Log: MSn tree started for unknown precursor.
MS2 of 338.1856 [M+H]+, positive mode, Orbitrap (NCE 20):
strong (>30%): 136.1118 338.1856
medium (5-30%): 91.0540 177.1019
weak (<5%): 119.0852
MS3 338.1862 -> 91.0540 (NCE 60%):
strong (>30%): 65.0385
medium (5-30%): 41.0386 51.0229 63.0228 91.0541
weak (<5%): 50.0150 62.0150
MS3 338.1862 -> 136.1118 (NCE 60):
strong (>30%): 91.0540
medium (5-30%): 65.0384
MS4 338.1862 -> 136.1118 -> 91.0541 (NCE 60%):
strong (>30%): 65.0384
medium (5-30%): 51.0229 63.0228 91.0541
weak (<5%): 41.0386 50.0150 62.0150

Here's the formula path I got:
C20H24N3O2+ -(C13H17N3O2)-> C7H7+
C20H24N3O2+ -(C11H10N2O2)-> C9H14N+ -(C2H7N)-> C7H7+
formula	C20H23N3O2
smiles	CCN1C(=O)Cc2cc(NC(=O)NCCCc3ccccc3)ccc21
